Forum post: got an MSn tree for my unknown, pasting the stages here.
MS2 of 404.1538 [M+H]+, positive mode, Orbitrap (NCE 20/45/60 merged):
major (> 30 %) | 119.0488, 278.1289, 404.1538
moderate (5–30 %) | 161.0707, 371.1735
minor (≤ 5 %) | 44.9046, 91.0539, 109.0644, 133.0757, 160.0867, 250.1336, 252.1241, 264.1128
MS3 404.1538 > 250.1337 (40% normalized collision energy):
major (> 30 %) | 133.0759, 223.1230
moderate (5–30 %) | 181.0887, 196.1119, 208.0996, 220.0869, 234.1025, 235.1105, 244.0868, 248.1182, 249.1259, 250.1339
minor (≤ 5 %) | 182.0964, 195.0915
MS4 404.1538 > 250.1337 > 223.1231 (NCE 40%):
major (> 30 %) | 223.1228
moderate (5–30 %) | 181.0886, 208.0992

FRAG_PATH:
C22H22N5OS+ -(C6H6N2OS)-> C16H16N3+ -(CHN)-> C15H15N2+
Proposed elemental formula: C22H21N5OS. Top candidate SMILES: Cc1ccc(C(=O)Nc2ccc3c(c2)nc(CSc2nccc(C)n2)n3C)cc1. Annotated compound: 4-methyl-N-(1-methyl-2-{[(4-methyl-2-pyrimidinyl)sulfanyl]methyl}-1H-benzimidazol-5-yl)benzamide.
